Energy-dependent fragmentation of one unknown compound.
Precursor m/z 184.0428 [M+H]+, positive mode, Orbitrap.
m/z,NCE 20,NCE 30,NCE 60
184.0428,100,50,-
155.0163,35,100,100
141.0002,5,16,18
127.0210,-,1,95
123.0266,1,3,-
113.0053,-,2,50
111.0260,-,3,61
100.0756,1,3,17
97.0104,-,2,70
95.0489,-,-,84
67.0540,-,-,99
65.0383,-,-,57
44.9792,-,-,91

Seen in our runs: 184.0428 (C8H10NO2S+) tops the low-energy scan, 155.0163 (C7H7O2S+) tops the high-energy scan.
Note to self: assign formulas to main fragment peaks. 155.0163 C7H7O2S+; 141.0002 C6H5O2S+; 127.0210 C6H7OS+; 113.0053 C5H5OS+; 111.0260 C6H7S+; 97.0104 C5H5S+
What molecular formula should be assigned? C8H9NO2S
Putative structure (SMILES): O=C(O)c1cc2c(s1)CCNC2
